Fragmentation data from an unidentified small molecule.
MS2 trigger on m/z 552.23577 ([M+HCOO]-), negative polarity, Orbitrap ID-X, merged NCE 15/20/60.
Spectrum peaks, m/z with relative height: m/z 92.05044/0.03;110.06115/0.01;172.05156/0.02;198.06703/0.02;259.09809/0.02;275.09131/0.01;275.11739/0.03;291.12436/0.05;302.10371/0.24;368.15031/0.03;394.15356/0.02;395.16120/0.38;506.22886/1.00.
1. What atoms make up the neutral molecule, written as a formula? C29H29N7O2
2. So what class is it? Benzenoids > Benzene and substituted derivatives > Anilides
3. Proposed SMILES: Cc1cc(NC(=O)c2cccc(NC(=O)C=CCN(C)C)c2)ccc1Nc1nccc(-c2cccnc2)n1
4. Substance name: JNK-IN-8
